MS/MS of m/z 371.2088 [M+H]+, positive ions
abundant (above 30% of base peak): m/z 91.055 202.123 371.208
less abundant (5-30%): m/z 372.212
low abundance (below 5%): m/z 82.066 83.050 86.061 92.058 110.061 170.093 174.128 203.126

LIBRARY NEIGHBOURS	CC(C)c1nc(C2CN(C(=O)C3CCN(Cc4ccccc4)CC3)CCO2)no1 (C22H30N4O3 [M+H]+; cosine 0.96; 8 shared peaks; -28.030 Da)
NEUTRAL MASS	370.2005
CANDIDATE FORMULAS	C17H35FO3S2 (+1.0 ppm), C20H26N4O3 (+2.8 ppm), C13H23FN10O2 (+7.0 ppm); 53 CHNOPSFCl formulas within 10 ppm
FORMULA	C20H26N4O3
SMILES	Cc1nc(C2CN(C(=O)C3CN(Cc4ccccc4)CC3C)CCO2)no1
NAME	4-[(3S,4S)-1-benzyl-4-methylpyrrolidine-3-carbonyl]-2-(5-methyl-1,2,4-oxadiazol-3-yl)morpholine
INSTRUMENT	Bruker timsTOF Pro 2
COLLISION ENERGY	stepped 20/40/60 eV
CCS	190.2
